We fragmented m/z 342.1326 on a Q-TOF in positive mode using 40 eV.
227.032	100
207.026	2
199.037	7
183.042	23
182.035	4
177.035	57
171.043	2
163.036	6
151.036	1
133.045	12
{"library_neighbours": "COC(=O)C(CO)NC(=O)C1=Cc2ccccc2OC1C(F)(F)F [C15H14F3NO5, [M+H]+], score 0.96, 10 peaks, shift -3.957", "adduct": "[M+H]+", "candidate_formulas": "C17H18F3NO3 (+4.2 ppm), C12H25ClN3O4P (-5.3 ppm), C10H15F4N7O2 (+8.8 ppm), C9H17F6N5O2 (-9.7 ppm); 59 CHNOPSFCl formulas within 10 ppm", "formula": "C17H18F3NO3", "fragments": "227.032 C11H6F3O2+; 199.037 C10H6F3O+; 183.042 C10H6F3+; 182.035 C10H5F3+; 163.036 C7H6F3O+", "smiles": "CC(NC(=O)C1=Cc2ccccc2OC1C(F)(F)F)C1CCOC1"}
